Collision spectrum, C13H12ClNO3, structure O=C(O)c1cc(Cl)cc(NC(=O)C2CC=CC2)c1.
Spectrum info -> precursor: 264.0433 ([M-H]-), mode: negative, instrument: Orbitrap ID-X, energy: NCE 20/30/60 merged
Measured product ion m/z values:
       m/e  Intensity      label
  126.0111         61   C6H5ClN-
  184.0761         82  C12H10NO-
  220.0528       1000 C12H11ClNO-
  264.0427        491 C13H11ClNO3-
